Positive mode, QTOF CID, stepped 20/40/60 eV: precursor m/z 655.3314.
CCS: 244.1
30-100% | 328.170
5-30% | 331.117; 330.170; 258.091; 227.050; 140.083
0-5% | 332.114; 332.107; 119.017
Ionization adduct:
[2M+H]+
MolecularFormula:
C15H25N3O3S
Annotate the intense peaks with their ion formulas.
140.083 C6H10N3O+; 119.017 C4H7O2S+
Which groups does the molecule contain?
amide, sulfone, pyrazole
Which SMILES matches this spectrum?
CCC(CC)N(C)C(=O)c1cnn(C2CCS(=O)(=O)C2)c1C
